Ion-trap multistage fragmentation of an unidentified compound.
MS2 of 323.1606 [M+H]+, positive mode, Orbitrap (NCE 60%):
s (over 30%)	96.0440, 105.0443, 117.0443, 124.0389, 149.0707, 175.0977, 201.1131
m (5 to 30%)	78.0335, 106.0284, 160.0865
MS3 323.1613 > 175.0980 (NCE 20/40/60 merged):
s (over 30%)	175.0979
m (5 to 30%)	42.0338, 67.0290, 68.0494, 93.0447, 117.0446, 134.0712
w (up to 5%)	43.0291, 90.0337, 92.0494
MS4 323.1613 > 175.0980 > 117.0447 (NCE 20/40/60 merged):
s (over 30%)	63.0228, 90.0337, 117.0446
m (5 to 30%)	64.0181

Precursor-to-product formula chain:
C17H19N6O+ -(C8H8N2O)-> C9H11N4+ -(C2H6N2)-> C7H5N2+
1. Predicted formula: C17H18N6O
2. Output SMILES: Cc1nc(NCCNC(=O)c2ccccn2)cc(-n2cccc2)n1
